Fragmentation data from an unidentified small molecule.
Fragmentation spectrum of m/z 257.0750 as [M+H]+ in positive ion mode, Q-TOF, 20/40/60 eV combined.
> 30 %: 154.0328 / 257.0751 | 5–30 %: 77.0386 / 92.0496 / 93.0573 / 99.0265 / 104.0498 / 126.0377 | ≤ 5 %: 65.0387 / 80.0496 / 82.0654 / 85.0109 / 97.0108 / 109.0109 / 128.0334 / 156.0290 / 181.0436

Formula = C14H12N2OS
Smiles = Cc1sc2ncnc(Oc3ccccc3)c2c1C
